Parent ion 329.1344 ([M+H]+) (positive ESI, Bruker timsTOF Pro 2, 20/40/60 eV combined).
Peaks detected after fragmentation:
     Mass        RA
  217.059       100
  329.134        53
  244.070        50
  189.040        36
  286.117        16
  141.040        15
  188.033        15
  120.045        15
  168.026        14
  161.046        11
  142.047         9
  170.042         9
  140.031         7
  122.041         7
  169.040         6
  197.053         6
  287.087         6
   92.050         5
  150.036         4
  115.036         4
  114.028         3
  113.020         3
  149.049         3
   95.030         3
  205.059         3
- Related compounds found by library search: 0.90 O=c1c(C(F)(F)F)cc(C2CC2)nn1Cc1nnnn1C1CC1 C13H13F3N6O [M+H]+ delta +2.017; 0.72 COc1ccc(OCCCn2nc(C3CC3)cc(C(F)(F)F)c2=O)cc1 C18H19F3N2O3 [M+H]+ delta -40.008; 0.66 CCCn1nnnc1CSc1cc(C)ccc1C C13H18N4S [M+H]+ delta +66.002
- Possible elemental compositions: C7H17F5N6O3 (-3.4 ppm), C13H15F3N6O (+3.6 ppm), C15H21F5S (-3.9 ppm), C18H17F5 (+6.3 ppm), C10H19F3N6OS (-6.7 ppm); 60 CHNOPSFCl formulas within 10 ppm
- Which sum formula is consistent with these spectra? C13H15F3N6O
- Determine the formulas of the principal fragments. 217.059 C9H8F3N2O+; 188.033 C8H5F3NO+; 170.042 C8H6F2NO+; 168.026 C8H4F2NO+; 120.045 C7H6NO+
- how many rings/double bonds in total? 8
- Identify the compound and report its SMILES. CCCn1nnnc1Cn1nc(C2CC2)cc(C(F)(F)F)c1=O
